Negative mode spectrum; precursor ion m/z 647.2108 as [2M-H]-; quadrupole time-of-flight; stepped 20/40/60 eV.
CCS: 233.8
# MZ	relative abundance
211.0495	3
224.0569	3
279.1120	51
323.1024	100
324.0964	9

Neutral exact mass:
324.1086
What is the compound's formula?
C16H15F3N2O2
Which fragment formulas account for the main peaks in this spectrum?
279.1120 C15H14F3N2-
Elucidated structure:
CC1(C(=O)O)CCN(c2ccnc3cc(C(F)(F)F)ccc23)C1
